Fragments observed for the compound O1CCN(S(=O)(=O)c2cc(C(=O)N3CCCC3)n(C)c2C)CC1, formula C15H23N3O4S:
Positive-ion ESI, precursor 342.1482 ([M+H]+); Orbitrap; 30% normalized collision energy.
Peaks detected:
strong (>30%): 98.0598 207.1130 255.0800
medium (5-30%): 55.0541 95.0727 191.1178 192.1257 271.0750
weak (<5%): 70.0649 86.0598 186.0221 342.1476
